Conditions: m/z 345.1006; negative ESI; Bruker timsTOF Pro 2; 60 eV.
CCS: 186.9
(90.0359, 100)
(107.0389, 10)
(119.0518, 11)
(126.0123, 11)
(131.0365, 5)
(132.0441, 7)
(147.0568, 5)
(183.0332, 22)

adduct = [M-H]-
formula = C18H19ClN2O3
groups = amide; methoxy; benzene ring; aryl chloride
smiles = C(=O)(CCc1ccccc1OC)Nc1cc(C(=O)NC)ccc1Cl
